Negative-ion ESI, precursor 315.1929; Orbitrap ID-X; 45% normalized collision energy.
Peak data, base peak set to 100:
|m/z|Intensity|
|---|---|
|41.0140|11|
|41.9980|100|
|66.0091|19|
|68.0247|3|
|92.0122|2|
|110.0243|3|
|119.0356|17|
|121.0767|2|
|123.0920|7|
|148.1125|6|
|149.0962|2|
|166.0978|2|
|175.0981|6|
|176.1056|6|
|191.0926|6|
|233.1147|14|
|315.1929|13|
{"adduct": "[M-H]-", "candidate_formulas": "C11H24F4N6 (+1.0 ppm), C15H28N2O5 (+1.1 ppm), C16H32N2S2 (-1.6 ppm), C16H24N6O (-3.1 ppm); 8 CHNOPSFCl formulas within 5 ppm", "formula": "C16H24N6O", "fragments": "233.1147 C10H13N6O-", "smiles": "C1CCCN(c2nc3nonc3nc2N2CCCCCC2)CC1", "name": "5,6-di(1-azepanyl)[1,2,5]oxadiazolo[3,4-b]pyrazine"}
